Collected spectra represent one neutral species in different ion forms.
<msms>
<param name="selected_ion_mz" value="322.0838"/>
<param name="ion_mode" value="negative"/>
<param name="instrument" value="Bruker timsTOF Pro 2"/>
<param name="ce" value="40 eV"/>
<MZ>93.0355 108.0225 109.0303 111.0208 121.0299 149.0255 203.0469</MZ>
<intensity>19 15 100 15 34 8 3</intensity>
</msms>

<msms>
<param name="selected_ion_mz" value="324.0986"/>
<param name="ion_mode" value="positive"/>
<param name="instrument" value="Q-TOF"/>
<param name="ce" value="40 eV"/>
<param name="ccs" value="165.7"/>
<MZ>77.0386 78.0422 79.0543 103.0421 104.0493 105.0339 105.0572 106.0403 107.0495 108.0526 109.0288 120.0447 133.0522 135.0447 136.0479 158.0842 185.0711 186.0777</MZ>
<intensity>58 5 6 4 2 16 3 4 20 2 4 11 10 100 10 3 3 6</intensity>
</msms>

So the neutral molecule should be 323.0911 from 322.0838 as [M-H]-; 323.0913 from 324.0986 as [M+H]+.
formula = C17H13N3O4
fragments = from the [M-H]- precursor, 149.0255 C8H5O3-, 121.0299 C7H5O2-, 109.0303 C6H5O2-, 93.0355 C6H5O-
name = N-(4-phenyl-1,2,5-oxadiazol-3-yl)-2,3-dihydro-1,4-benzodioxine-2-carboxamide
smiles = n1onc(NC(=O)C2COc3ccccc3O2)c1-c1ccccc1
